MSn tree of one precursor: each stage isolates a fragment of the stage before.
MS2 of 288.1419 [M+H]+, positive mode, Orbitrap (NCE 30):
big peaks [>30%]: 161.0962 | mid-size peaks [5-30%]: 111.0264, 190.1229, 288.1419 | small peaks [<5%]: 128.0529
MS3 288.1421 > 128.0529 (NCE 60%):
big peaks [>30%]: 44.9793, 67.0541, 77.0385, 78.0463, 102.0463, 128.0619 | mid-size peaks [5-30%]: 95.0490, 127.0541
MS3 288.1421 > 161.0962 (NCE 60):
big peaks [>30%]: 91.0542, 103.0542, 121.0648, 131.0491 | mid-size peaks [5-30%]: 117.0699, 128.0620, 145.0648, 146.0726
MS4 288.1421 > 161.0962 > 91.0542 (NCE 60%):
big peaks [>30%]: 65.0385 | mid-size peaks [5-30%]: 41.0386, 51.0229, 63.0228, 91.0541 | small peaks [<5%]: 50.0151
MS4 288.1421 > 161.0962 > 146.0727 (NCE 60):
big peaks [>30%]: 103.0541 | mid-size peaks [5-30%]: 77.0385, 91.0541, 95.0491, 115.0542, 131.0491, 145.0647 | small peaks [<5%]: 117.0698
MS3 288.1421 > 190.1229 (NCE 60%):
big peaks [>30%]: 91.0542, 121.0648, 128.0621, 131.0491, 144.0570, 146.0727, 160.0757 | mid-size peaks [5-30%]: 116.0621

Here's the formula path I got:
C17H22NOS+ -(C11H12O)-> C6H10NS+
C17H22NOS+ -(C6H9NS)-> C11H13O+ -(C4H6O)-> C7H7+
C17H22NOS+ -(C6H9NS)-> C11H13O+ -(CH3)-> C10H10O+
C17H22NOS+ -(C5H6S)-> C12H16NO+
- Molecular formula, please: C17H21NOS
- Enter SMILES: COc1cccc2c1CCC(NCCc1cccs1)C2
